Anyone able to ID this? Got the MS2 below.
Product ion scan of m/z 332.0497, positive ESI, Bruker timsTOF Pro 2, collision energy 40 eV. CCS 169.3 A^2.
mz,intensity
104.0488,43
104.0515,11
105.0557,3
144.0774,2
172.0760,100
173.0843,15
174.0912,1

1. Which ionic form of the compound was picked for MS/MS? [M+H]+
2. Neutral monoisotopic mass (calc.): 331.0434
3. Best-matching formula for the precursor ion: C17H15ClNO2S+
4. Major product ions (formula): 173.0843 C11H11NO+; 172.0760 C11H10NO+
5. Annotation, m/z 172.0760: C11H10NO+
6. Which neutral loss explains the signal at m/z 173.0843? C6H4ClOS
7. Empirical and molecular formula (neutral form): C17H14ClNO2S
8. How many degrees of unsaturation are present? 11
9. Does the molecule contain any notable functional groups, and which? benzene ring; aryl chloride
10. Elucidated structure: Cc1oc(-c2ccccc2)nc1CS(=O)c1cccc(Cl)c1
11. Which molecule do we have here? 4-[(3-chlorobenzenesulfinyl)methyl]-5-methyl-2-phenyl-1,3-oxazole
